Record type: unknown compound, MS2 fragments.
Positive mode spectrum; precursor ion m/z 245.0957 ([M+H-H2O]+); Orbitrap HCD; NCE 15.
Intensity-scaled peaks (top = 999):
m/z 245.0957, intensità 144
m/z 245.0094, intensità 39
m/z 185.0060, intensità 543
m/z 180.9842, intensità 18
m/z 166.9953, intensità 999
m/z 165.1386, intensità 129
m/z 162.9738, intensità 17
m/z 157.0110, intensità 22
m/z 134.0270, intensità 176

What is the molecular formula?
C10H18N2O4S
Canonical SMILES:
O=C(O)C1CCC(NS(=O)(=O)N2CCCC2)C1
